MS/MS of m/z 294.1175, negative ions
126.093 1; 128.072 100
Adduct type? [M-H]-. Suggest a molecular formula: C15H21NO3S. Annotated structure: Cc1ccc(CCCC(=O)N2CCCCC2C(=O)O)s1. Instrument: Bruker timsTOF Pro 2. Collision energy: 40 eV. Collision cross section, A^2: 175.2.
